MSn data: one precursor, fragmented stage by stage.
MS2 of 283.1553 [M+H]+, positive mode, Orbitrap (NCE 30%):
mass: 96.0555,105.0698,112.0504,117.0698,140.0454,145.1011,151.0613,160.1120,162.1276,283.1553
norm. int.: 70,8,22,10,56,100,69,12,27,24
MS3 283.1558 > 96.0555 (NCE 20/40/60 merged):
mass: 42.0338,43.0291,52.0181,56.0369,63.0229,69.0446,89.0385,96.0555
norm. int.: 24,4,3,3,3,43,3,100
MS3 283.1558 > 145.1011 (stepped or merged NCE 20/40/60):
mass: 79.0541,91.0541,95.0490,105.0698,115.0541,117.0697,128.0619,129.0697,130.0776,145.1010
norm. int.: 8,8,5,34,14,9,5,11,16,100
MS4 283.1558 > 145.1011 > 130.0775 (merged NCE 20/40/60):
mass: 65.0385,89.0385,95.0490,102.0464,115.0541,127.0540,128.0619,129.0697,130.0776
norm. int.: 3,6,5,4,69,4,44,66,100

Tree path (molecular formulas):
C16H19N4O+ -(C12H13NO)-> C4H6N3+
C16H19N4O+ -(C5H6N4O)-> C11H13+ -(CH3)-> C10H10+
Formula	C16H18N4O
Smiles	Cc1ccccc1C1CCN(C(=O)c2nccnc2N)C1
